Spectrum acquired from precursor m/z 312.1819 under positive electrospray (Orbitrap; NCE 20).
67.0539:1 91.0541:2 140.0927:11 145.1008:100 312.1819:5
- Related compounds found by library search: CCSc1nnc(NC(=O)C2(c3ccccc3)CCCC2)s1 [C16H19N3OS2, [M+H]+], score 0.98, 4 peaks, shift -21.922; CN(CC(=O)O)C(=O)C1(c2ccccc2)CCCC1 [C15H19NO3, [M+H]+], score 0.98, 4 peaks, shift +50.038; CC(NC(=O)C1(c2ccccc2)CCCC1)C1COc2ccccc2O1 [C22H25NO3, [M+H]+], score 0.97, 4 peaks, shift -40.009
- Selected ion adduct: [M+H]+
- What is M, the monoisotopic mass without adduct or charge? 311.1746
- Elemental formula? C17H21N5O
- Fragment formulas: 145.1008 C11H13+, 140.0927 C5H10N5+
- In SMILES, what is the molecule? O=C(N1CCC(c2nn[nH]n2)C1)C1(c2ccccc2)CCCC1
